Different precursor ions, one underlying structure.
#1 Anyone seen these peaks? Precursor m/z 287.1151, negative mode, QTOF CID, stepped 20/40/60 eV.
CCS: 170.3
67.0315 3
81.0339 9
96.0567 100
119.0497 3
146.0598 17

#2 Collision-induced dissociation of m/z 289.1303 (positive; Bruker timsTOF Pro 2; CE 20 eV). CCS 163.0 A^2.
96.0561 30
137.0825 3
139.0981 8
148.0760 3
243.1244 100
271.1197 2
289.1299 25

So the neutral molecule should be 288.1224 from 287.1151 as [M-H]-; 288.1230 from 289.1303 as [M+H]+.
Q: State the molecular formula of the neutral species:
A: C14H16N4O3
Q: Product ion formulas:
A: from the [M-H]- precursor, 146.0598 C9H8NO-, 96.0567 C4H6N3-, 67.0315 C3H3N2-
Q: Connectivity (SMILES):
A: Cn1ncc(CN2CCOc3ccccc3C2C(=O)O)n1
Q: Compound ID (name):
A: 4-[(2-methyl-2H-1,2,3-triazol-4-yl)methyl]-2,3,4,5-tetrahydro-1,4-benzoxazepine-5-carboxylic acid
